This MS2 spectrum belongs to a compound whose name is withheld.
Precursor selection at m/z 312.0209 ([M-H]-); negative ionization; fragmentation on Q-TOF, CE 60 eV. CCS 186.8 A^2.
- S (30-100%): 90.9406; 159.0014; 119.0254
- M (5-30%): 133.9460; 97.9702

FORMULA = C12H12ClN3O3S
SMILES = CCOc1ncccc1CNC(=O)c1snc(O)c1Cl
